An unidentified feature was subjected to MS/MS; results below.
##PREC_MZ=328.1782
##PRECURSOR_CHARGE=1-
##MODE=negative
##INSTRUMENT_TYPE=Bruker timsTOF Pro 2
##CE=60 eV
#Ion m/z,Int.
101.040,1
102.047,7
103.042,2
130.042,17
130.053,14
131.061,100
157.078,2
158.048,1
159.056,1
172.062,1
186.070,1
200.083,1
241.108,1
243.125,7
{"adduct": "[M-H]-", "precursor_ion": "C17H22N5O2-", "formula": "C17H23N5O2", "smiles": "CCNC(=O)CN1CCN(C(=O)c2n[nH]c3ccc(C)cc23)CC1"}
